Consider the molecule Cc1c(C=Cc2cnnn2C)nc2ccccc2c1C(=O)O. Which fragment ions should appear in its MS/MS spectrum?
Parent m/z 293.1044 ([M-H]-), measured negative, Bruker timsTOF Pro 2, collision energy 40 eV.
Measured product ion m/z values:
+++, above 30% of base peak:
191.0613, 205.0772
++, 5-30%:
166.0664, 206.0853, 249.1133
+, below 5%:
192.0814, 204.0657, 204.0724, 206.0714, 234.0877
Ion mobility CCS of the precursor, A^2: 178.2
